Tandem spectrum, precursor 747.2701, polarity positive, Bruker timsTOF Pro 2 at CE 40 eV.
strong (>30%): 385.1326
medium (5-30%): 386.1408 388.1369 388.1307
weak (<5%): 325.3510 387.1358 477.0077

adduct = [2M+Na]+
neutral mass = 362.1413
formula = C17H22N4O3S
precursor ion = C34H44N8NaO6S2+
